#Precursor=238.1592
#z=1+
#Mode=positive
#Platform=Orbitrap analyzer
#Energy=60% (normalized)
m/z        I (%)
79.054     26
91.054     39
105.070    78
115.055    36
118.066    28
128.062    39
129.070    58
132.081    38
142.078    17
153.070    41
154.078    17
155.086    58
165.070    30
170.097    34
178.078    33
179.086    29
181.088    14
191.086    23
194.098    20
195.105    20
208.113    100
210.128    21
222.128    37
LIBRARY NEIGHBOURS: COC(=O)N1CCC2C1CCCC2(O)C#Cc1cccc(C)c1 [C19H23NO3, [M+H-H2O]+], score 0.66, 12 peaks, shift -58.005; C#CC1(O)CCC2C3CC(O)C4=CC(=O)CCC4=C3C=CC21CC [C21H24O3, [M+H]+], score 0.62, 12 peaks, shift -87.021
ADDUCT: [M+H-H2O]+
NEUTRAL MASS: 255.1623
FORMULA: C17H21NO
FRAGMENTS: 208.113 C15H14N+, 129.070 C10H9+, 105.070 C8H9+
RDBE: 8
SMILES: Cc1cccc(C#CC2(O)CCCC3NCCC32)c1
NAME: UNII-3I7Q54OZV9
